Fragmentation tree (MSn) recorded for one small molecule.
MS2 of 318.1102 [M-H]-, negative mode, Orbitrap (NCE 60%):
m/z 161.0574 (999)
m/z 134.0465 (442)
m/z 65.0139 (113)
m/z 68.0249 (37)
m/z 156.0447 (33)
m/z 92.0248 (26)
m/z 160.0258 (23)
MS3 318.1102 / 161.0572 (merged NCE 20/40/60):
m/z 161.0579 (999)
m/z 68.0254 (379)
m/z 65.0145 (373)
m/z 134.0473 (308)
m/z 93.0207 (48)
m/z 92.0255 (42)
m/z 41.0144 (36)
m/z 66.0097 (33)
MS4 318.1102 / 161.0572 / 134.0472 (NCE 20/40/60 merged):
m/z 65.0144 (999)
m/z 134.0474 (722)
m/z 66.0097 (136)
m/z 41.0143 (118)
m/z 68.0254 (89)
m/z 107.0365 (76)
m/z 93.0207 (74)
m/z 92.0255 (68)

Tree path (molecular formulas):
C16H12N7O-, minus C10H7NO gives C6H5N6-, minus CHN gives C5H4N5-
Q: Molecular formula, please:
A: C16H13N7O
Q: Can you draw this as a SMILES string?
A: O=C(Cn1ccc2ccccc21)Nc1cc(-n2cncn2)ncn1
